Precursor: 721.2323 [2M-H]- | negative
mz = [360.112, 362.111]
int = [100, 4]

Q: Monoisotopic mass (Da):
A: 361.1193
Q: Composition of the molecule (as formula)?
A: C18H20ClN3O3
Q: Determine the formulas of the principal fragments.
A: 360.112 C18H19ClN3O3-
Q: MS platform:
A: Bruker timsTOF Pro 2
Q: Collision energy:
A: 20 eV
Q: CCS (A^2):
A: 258.3
